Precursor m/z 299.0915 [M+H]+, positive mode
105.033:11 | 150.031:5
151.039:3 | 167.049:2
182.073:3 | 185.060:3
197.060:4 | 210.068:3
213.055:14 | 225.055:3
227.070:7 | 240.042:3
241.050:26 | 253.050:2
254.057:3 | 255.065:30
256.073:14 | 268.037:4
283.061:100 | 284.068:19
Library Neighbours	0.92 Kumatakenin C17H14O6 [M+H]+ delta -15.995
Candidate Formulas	C17H14O5 (+0.3 ppm), C8H8F2N10O (-2.8 ppm), C10H17ClF2N4S (+3.9 ppm); 24 CHNOPSFCl formulas within 5 ppm
Formula	C17H14O5
Fragments	283.061 C16H11O5+; 255.065 C15H11O4+; 241.050 C14H9O4+
Np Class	Shikimates and Phenylpropanoids > Flavonoids
Name	5-Hydroxy-3,7-dimethoxyflavone
Smiles	COc1cc(O)c2c(=O)c(OC)c(-c3ccccc3)oc2c1
Main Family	Zingiberaceae
Instrument	Orbitrap ID-X
Collision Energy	NCE 60%
